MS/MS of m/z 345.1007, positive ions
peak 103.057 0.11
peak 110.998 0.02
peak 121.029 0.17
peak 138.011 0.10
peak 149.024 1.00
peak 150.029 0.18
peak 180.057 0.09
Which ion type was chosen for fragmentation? [M+H]+
What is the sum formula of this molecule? C18H17ClN2O3
Assign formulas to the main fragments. 180.057 C10H11ClN+; 149.024 C8H5O3+; 138.011 C7H5ClN+; 121.029 C7H5O2+
How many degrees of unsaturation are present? 11
Write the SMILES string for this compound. O=C(NC1CCN(c2cccc(Cl)c2)C1)c1cccc2c1OCO2
Instrument: Bruker timsTOF Pro 2
CE: 40 eV
CCS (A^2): 172.3
